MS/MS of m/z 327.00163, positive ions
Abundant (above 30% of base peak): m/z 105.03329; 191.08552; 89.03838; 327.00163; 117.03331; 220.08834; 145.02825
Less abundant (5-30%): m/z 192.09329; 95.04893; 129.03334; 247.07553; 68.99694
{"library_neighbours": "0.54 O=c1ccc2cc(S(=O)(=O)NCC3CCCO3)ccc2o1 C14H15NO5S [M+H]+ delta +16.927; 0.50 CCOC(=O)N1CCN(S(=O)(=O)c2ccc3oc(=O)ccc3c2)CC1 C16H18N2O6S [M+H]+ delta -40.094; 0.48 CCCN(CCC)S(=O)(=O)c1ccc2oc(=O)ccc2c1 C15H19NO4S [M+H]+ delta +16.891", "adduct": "[M+H]+", "formula": "C17H11BrO2", "neutral_losses": "BrH (hydrogen bromide) to 247.07553", "groups": "benzene ring; aryl bromide", "name": "3-bromo-2,6-diphenyl-4H-pyran-4-one", "smiles": "c1ccccc1-c1cc(=O)c(Br)c(-c2ccccc2)o1", "instrument": "Orbitrap ID-X", "collision_energy": "NCE 60%"}
